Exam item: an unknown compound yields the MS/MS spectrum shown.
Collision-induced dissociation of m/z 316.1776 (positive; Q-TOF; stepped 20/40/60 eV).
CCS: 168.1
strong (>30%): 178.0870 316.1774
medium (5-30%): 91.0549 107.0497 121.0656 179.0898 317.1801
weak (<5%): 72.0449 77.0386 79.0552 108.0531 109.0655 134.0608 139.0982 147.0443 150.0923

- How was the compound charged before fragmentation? [M+H]+
- Anyone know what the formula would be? C16H21N5O2
- SMILES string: CNC(=O)COc1ccccc1CNC1CCc2ncnn2C1
